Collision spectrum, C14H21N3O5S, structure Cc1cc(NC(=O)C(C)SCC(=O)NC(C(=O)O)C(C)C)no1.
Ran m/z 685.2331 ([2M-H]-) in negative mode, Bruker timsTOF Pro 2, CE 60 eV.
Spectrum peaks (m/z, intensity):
dominant (above 30% of base peak): [116.073, 144.049, 158.083]
intermediate (5-30%): [183.023]
minor (below 5%): [114.093, 188.036]
Ion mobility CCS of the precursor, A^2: 253.7
